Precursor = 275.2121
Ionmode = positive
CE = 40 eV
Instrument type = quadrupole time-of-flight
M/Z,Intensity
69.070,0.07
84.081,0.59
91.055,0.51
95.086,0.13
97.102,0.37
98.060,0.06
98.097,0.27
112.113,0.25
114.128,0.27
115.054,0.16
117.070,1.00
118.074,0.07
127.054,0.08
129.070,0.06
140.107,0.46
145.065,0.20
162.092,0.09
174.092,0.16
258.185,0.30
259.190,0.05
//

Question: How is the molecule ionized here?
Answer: [M+H]+
Question: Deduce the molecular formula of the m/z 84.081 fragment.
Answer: C5H10N+
Question: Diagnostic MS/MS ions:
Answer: 91.055 = benzyl/tropylium, 84.081 = tetrahydropyridinium (piperidine type)
Question: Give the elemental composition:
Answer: C17H26N2O
Question: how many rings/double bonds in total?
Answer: 6
Question: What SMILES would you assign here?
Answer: CC1CCCN(C(=O)CCC(N)c2ccccc2)C1C
